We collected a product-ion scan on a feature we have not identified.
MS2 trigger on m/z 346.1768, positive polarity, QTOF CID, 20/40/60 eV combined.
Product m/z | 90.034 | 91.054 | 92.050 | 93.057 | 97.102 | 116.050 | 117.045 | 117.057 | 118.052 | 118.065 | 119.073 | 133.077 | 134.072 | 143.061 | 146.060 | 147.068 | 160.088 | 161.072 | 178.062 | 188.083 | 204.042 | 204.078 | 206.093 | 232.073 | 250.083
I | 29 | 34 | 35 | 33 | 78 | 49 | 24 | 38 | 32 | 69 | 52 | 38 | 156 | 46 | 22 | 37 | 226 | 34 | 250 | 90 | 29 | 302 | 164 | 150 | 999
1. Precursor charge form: [M+H]+
2. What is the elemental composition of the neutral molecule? C18H23N3O4
3. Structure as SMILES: CC1CCCC(OC(C)C(=O)Nc2cccc(-c3noc(=O)[nH]3)c2)C1
